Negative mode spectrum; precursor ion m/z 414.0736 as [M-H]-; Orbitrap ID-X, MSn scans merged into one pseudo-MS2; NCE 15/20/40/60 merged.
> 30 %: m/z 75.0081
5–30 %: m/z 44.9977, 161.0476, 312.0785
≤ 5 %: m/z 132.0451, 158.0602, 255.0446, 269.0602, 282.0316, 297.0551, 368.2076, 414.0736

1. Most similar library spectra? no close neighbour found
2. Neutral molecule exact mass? 415.0823
3. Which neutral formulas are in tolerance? C31H10FN (+2.8 ppm), C21H18ClNO6 (-3.3 ppm), C21H8F3N7 (+3.7 ppm); 118 CHNOPSFCl formulas within 5 ppm
4. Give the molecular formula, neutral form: C21H18ClNO6
5. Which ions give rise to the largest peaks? 312.0785 C18H15ClNO2-; 282.0316 C16H9ClNO2-; 158.0602 C10H8NO-; 75.0081 C2H3O3-; 44.9977 CHO2-
6. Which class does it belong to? Indoles and derivatives / Benzoylindoles
7. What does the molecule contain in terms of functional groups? carboxylic acid; ester; methoxy; benzene ring; indole; aryl chloride
8. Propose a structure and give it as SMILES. COc1ccc2c(c1)c(CC(=O)OCC(=O)O)c(C)n2C(=O)c1ccc(Cl)cc1
9. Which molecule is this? acemetacin
